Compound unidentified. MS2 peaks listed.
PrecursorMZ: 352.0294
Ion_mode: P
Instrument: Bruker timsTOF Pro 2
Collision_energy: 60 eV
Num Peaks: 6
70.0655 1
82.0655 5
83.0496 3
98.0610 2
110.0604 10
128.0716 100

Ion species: [M+H]+. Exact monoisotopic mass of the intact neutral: 351.0219. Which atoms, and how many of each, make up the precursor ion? C14H15BrN3O3+. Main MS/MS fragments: 128.0716 C6H10NO2+, 110.0604 C6H8NO+, 82.0655 C5H8N+. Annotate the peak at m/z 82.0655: C5H8N+. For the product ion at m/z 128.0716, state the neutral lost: C8H5BrN2O. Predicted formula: C14H14BrN3O3. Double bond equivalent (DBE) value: 9. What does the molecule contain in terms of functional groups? carboxylic acid; tertiary amine; benzene ring; pyrrolidine; aryl bromide. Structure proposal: O=C(O)C1CCN(Cc2nc(-c3cccc(Br)c3)no2)C1.
